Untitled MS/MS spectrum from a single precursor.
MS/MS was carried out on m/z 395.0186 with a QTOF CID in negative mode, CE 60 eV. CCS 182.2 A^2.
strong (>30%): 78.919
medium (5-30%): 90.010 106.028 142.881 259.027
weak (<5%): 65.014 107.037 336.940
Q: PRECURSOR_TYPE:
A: [M-H]-
Q: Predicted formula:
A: C15H17BrN4O2S
Q: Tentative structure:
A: Cc1ccc(S(=O)(=O)Nc2nn(C(C)(C)C)cc2C#N)c(Br)c1
